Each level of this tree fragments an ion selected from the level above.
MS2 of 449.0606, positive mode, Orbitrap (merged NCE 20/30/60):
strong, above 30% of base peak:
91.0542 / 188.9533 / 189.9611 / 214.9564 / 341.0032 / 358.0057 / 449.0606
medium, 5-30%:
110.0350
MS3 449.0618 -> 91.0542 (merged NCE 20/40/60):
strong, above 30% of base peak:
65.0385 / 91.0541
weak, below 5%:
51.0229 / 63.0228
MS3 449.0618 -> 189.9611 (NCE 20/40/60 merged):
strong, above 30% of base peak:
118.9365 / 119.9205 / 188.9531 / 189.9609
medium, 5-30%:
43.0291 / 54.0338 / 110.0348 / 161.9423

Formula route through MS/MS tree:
C22H18BrN4O2+ -(C15H11BrN4O2)-> C7H7+
C22H18BrN4O2+ -(C18H13NO)-> C4H5BrN3O+
Question: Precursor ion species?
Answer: [M+H]+
Question: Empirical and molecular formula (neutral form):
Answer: C22H17BrN4O2
Question: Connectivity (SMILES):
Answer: O=c1[nH]ncc(NN=Cc2c(OCc3ccccc3)ccc3ccccc23)c1Br
